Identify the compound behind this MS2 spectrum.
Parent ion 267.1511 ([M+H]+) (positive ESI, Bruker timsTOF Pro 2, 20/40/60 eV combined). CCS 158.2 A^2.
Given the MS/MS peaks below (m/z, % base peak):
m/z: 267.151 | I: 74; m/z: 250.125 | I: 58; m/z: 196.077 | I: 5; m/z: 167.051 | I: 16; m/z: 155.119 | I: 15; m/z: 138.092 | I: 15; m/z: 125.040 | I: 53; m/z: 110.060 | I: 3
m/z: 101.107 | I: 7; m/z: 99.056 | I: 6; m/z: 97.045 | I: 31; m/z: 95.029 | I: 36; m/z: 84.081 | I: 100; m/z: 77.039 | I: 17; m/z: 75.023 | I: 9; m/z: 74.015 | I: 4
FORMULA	C14H19FN2O2
SMILES	NC1CCN(C(=O)CCOc2ccccc2F)CC1
NAME	1-(4-aminopiperidin-1-yl)-3-(2-fluorophenoxy)propan-1-one
